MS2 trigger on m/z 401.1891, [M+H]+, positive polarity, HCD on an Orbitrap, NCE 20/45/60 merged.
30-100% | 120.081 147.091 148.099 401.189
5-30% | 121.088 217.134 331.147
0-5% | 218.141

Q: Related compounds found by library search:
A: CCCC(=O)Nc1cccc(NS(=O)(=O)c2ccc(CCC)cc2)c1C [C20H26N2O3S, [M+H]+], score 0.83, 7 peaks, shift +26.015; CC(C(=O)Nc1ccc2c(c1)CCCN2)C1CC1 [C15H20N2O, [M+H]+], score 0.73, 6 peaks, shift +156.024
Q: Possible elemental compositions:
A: C12H26F2N8O3S (+0.4 ppm), C22H28N2O3S (-0.6 ppm), C23H29O4P (+3.7 ppm), C14H27ClF2N6O3 (+4.2 ppm); 52 CHNOPSFCl formulas within 5 ppm
Q: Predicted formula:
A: C22H28N2O3S
Q: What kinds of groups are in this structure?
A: amide; aniline nitrogen; sulfonamide; benzene ring
Q: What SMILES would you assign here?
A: Cc1cc(C)c(S(=O)(=O)Nc2ccc3c(c2)N(C(=O)C(C)C)CCC3)cc1C
